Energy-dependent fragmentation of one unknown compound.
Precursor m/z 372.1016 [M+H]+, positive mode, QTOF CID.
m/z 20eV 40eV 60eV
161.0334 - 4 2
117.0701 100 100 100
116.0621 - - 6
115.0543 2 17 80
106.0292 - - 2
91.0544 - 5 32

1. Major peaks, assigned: 117.0701 C9H9+; 115.0543 C9H7+; 91.0544 C7H7+
2. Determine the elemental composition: C18H17N3O4S
3. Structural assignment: CN(C1Cc2ccccc2C1)S(=O)(=O)c1ccc2[nH]c(=O)[nH]c(=O)c2c1
